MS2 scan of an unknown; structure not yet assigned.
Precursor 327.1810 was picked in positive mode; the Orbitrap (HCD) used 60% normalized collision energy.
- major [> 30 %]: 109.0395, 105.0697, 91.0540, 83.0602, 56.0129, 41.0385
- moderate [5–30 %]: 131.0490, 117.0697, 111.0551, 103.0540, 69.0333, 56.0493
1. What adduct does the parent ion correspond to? [M+H]+
2. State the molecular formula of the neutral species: C18H22N4O2
3. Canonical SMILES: CC1(C)CN(C(=O)NCc2nc(C3CC3)no2)C1c1ccccc1
